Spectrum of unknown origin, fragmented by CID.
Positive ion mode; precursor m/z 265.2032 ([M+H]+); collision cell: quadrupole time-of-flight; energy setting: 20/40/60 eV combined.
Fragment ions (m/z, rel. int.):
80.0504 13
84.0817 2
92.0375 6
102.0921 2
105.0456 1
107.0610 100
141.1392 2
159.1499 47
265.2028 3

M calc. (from [M+H]+): 265.2032 - 1.0073 = 264.1959 Da
Candidates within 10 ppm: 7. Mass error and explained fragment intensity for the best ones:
C11H25FN4O2 -0.9 ppm, 38%
C14H24N4O +3.5 ppm, 100%
C7H21FN10 +9.3 ppm, 33%
Formula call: C14H24N4O | +3.5 ppm | RDBE 5
Interpretation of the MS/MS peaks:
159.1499 C8H19N2O+, loss of C6H6N2
107.0610 C6H7N2+, loss of C8H18N2O
92.0375 C5H4N2+, loss of C9H21N2O
80.0504 C5H6N+, loss of C9H19N3O
Substructures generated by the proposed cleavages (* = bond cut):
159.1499 *N1CCN(CC(C)O)C(C)C1
107.0610 *Cc1ccc(N)nc1
92.0375 *c1ccc(N)nc1
80.0504 *c1ccc(*)nc1
What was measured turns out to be CC(O)CN1CCN(Cc2ccc(N)nc2)CC1C, i.e. C14H24N4O.
Remember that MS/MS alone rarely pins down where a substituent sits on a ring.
